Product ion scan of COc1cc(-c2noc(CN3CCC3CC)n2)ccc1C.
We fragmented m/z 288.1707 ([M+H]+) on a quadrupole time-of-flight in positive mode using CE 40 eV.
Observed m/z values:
strong (>30%): 98.097 [C6H12N+] 175.087 [C10H11N2O+]
medium (5-30%): 69.070 [C5H9+] 70.066 [C4H8N+] 91.055 [C7H7+] 121.065 [C8H9O+] 132.069 [C8H8N2+] 146.063 163.087 [C9H11N2O+] 200.082 [C11H10N3O+] 216.077 [C11H10N3O2+]
weak (<5%): 77.040 [C6H5+]
